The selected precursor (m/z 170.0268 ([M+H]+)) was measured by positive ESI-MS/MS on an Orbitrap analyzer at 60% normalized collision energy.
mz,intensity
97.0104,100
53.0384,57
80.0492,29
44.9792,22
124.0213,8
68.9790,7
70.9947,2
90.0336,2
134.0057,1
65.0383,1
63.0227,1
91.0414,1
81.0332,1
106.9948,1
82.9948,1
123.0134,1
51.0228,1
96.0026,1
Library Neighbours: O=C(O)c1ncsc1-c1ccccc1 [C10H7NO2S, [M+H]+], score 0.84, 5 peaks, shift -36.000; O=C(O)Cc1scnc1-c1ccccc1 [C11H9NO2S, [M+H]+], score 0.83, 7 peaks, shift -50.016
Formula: C7H7NO2S
Fragments: 124.0213 C6H6NS+, 68.9790 C3HS+
Smiles: OC(=O)c1ncsc1C1CC1
